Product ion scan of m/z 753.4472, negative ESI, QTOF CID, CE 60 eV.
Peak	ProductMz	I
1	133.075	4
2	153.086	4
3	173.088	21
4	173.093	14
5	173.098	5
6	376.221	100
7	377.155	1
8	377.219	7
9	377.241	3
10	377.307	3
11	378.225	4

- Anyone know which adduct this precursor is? [2M-H]-
- Give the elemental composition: C21H29F2N3O
- What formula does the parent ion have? C42H57F4N6O2-
- For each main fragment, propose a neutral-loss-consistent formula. 376.221 C21H28F2N3O-; 173.088 C8H11F2N2-; 133.075 C8H9N2-
- Best-matching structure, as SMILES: FC(F)c1cn(CC(C)C)nc1C(=O)Nc1c(C(C)C)cccc1C(C)C
